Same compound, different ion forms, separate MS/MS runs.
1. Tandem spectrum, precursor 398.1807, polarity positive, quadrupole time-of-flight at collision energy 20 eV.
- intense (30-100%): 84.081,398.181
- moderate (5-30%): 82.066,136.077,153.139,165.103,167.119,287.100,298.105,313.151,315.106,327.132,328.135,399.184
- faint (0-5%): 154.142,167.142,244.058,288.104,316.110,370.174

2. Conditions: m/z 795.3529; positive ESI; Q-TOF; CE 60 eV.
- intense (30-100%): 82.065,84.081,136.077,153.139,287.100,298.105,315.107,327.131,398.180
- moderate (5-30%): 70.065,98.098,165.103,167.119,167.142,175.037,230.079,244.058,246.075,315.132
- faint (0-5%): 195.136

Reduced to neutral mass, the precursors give 397.1734 from 398.1807 as [M+H]+; 397.1728 from 795.3529 as [2M+H]+.
- Formula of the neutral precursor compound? C18H22F3N5O2
- Top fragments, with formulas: from the [M+H]+ precursor, 315.106 C13H14F3N4O2+, 84.081 C5H10N+, 82.066 C5H8N+
- Candidate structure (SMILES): Cc1c(C(=O)N(C)Cc2cccc(OC(F)(F)F)c2)nnn1C1CCNCC1
